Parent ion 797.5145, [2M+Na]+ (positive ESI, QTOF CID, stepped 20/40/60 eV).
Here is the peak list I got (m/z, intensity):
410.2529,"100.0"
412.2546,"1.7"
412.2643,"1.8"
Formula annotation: C21H33N5O2. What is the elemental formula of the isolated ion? C42H66N10NaO4+.
